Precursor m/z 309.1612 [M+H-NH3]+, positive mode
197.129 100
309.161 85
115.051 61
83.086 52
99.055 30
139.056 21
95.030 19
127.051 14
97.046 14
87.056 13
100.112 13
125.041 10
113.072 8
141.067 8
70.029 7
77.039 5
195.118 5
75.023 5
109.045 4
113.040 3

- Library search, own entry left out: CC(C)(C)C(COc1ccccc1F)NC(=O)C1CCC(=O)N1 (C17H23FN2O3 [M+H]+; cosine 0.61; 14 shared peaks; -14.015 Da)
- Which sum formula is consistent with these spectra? C16H24FN3O3
- Give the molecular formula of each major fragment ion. 197.129 C10H17N2O2+, 115.051 C4H7N2O2+, 83.086 C6H11+
- Give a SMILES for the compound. CC(NC(N)=O)C(=O)NC(COc1ccccc1F)C(C)(C)C
- Instrument: Bruker timsTOF Pro 2
- Collision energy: 20/40/60 eV combined
- CCS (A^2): 172.2
